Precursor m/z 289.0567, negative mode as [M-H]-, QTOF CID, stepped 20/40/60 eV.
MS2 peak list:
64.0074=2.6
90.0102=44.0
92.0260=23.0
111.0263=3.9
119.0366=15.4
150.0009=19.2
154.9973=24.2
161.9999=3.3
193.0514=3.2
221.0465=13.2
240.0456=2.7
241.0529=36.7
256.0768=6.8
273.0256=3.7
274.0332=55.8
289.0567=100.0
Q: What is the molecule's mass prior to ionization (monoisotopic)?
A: 290.0638
Q: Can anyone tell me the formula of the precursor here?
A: C13H10FN4OS-
Q: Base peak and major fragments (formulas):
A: 274.0332 C12H7FN4OS-, 273.0256 C12H6FN4OS-, 154.9973 C7H4FOS-, 119.0366 C5H3N4-, 90.0102 C4N3-
Q: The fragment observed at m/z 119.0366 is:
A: C5H3N4-
Q: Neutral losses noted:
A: CH3 (a methyl radical) to 274.0332
Q: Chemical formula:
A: C13H11FN4OS
Q: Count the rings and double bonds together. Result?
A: 10
Q: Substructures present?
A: methoxy; aniline nitrogen; nitrile; thioether; benzene ring; pyrimidine; aryl fluoride
Q: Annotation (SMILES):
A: COc1ccc(CSc2ncc(C#N)c(N)n2)cc1F
